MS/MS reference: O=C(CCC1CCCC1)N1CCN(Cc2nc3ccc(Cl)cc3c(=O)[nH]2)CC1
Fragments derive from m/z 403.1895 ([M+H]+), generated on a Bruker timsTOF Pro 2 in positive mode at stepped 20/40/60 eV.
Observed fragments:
abundant at m/z 403.1899 [C21H28ClN4O2+]	279.1016 [C13H16ClN4O+]	223.1810 [C13H23N2O+]	99.0926 [C5H11N2+].
less abundant at m/z 168.1393 [C10H18NO+]	79.0554 [C6H7+].
low abundance at m/z 194.1547 [C12H20NO+]	107.0864 [C8H11+].
